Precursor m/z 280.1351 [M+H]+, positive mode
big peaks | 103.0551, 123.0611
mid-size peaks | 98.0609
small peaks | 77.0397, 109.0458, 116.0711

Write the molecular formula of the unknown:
C15H18FNO3
Fragment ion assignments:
123.0611 C8H8F+, 109.0458 C7H6F+, 98.0609 C5H8NO+
Putative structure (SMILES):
CC(CC(=O)NC1CC(C(=O)O)C1)c1ccc(F)cc1
Which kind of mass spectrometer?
Bruker timsTOF Pro 2
Energy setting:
40 eV
CCS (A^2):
164.7
